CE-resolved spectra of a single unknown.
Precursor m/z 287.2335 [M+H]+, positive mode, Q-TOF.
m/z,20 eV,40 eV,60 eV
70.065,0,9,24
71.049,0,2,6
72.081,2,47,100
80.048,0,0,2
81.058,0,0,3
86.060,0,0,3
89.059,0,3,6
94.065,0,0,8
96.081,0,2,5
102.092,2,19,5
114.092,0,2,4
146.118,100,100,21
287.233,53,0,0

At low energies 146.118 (C7H16NO2+) dominates the spectrum; 72.081 (C4H10N+) does so at high energies.
Q: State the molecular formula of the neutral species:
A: C15H30N2O3
Q: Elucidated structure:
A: COCC(O)CN(C)C(C)C(=O)NC1CCC(C)CC1
